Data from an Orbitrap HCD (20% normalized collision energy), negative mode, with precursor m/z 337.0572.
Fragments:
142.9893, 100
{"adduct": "[M-H]-", "formula": "C13H14ClF3N2O3", "smiles": "CCC(C)NC(=O)NC1(C(F)(F)F)Oc2ccc(Cl)cc2O1"}
